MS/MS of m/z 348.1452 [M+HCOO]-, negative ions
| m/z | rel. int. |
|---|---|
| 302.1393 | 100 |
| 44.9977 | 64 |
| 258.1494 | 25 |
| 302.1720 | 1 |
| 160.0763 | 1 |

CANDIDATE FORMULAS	C17H21NO4 (-0.2 ppm), C10H21N7O2S (-2.5 ppm), C12H22ClN5O2 (+2.6 ppm), C10H18FN7O3 (+4.9 ppm); 14 CHNOPSFCl formulas within 5 ppm
FORMULA	C17H21NO4
SMILES	O=C1OC(C(=O)NCC2(O)CCCCC2)Cc2ccccc21
INSTRUMENT	Orbitrap ID-X
COLLISION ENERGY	NCE 20%
